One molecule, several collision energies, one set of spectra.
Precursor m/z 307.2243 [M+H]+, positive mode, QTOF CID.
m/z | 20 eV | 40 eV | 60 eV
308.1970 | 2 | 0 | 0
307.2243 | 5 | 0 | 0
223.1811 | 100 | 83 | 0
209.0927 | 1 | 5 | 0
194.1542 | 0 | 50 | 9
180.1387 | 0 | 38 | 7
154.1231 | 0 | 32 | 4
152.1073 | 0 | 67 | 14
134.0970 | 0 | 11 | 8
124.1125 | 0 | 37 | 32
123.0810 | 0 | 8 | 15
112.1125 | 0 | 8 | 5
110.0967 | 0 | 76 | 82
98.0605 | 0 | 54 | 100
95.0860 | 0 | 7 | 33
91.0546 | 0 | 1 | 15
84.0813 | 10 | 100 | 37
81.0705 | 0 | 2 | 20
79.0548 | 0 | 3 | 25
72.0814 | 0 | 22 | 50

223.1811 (C13H23N2O+) rules the low-energy spectrum, and 98.0605 (C5H8NO+) rules the high-energy one.
{"fragments": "223.1811 C13H23N2O+, 194.1542 C12H20NO+, 180.1387 C11H18NO+, 154.1231 C9H16NO+, 152.1073 C9H14NO+, 134.0970 C9H12N+, 124.1125 C8H14N+, 123.0810 C8H11O+", "formula": "C15H26N6O", "smiles": "Cn1nnnc1CN1CCCC(CC(=O)N2CCCC2)CC1"}
